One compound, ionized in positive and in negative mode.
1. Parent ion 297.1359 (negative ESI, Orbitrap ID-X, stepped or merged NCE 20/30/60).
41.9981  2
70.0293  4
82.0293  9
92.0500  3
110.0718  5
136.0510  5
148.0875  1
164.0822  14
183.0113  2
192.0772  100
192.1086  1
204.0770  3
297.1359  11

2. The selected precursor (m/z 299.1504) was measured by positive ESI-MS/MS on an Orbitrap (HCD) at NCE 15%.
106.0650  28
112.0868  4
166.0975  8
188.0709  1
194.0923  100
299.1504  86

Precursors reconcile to 298.1432 from 297.1359 as [M-H]-; 298.1431 from 299.1504 as [M+H]+.
Question: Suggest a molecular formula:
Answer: C16H18N4O2
Question: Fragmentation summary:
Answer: from the [M-H]- precursor, 192.0772 C9H10N3O2-, 164.0822 C8H10N3O-, 136.0510 C6H6N3O-, 110.0718 C5H8N3-, 82.0293 C4H4NO-
Question: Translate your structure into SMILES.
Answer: Cc1[nH]nc(C)c1NC(=O)C1CC(=O)N(c2ccccc2)C1
